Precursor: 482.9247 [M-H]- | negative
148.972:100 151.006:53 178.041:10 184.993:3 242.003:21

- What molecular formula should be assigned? C18H14BrClN2O3S2
- SMILES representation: O=C(N=C1SC2CS(=O)(=O)CC2N1c1ccc(Cl)cc1)c1ccc(Br)cc1
- Common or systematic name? 4-bromo-N-(3-(4-chlorophenyl)-5,5-dioxidotetrahydrothieno[3,4-d][1,3]thiazol-2(3H)-ylidene)benzamide
- Instrument: Orbitrap ID-X
- Which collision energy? NCE 15%
